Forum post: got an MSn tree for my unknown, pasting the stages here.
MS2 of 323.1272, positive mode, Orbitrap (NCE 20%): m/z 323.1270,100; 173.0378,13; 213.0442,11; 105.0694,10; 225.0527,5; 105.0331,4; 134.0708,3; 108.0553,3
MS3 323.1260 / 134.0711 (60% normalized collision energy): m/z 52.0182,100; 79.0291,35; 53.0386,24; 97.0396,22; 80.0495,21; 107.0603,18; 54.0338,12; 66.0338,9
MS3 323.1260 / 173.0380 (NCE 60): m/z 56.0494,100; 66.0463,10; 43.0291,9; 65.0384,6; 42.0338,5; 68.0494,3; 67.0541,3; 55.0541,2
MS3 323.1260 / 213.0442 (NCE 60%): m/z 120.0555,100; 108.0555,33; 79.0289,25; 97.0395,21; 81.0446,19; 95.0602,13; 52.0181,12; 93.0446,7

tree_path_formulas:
C13H19N6O2S+, minus C6H11N3O2S gives C7H8N3+
C13H19N6O2S+, minus C7H10N4 gives C6H9N2O2S+
C13H19N6O2S+, minus C6H10N2 gives C7H9N4O2S+
Adduct: [M+H]+
Formula: C13H18N6O2S
Smiles: Cc1nn(C)c(C)c1S(=O)(=O)NC1CN(c2cnccn2)C1
